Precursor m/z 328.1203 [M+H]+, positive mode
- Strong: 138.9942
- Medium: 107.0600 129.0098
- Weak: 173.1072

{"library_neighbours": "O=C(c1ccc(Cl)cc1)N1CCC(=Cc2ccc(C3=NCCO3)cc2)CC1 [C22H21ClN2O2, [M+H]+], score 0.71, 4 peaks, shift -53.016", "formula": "C18H18ClN3O", "smiles": "c1(C(=O)N2CCC3CN(c4ccccn4)CC32)cccc(Cl)c1", "instrument": "Orbitrap ID-X", "collision_energy": "60% (normalized)"}
